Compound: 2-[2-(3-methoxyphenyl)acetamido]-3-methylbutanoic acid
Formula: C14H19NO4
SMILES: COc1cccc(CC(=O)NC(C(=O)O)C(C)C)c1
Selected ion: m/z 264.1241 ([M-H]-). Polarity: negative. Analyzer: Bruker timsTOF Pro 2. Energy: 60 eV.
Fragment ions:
106.0432 (98, C7H6O-), 116.0721 (100, C5H10NO2-), 133.0313 (3, C8H5O2-)
CCS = 163.5
